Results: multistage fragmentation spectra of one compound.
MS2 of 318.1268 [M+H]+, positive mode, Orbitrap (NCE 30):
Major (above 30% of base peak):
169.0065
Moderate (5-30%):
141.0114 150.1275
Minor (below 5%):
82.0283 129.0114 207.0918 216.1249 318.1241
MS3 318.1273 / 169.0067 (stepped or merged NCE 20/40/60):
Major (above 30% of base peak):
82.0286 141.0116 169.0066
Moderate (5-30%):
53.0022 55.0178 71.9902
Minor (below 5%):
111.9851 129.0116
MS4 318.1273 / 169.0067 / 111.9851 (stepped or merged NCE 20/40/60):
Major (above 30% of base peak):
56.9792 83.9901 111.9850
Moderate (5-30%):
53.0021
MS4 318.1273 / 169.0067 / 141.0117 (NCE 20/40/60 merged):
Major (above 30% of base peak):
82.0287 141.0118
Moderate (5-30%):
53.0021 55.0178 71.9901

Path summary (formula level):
C16H20N3O2S+, minus C10H15N gives C6H5N2O2S+, minus C2H3NO gives C4H2NOS+
C16H20N3O2S+, minus C10H15N gives C6H5N2O2S+, minus CO gives C5H5N2OS+
{"formula": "C16H19N3O2S", "smiles": "n1ccc(=O)[nH]c1SCC(=O)Nc1ccc(C(C)(C)C)cc1"}
